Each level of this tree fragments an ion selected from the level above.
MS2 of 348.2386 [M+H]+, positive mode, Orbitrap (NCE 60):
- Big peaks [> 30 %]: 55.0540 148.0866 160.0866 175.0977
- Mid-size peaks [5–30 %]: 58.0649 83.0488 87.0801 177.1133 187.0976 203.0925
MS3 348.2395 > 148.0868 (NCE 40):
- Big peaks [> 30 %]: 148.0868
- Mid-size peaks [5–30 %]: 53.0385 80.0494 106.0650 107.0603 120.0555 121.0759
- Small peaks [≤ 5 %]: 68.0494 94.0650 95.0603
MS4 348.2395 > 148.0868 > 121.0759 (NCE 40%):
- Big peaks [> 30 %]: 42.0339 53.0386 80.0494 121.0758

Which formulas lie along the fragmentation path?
C18H30N5O2+ -(C10H20N2O2)-> C8H10N3+ -(CHN)-> C7H9N2+
1. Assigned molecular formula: C18H29N5O2
2. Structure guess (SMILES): CCC(C)(OC)C(=O)N1CCc2nc(N3CCN(C)CC3)ncc2C1
